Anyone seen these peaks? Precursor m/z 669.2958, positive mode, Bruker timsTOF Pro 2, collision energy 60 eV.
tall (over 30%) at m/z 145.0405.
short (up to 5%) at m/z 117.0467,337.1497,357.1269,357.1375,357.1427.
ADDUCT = [2M+H]+
FORMULA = C19H18N4O2
FRAGMENTS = 145.0405 C8H5N2O+
NAME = N-methyl-N-(2-oxo-1-phenylpyrrolidin-3-yl)-1H-indazole-4-carboxamide
SMILES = CN(C(=O)c1cccc2[nH]ncc12)C1CCN(c2ccccc2)C1=O
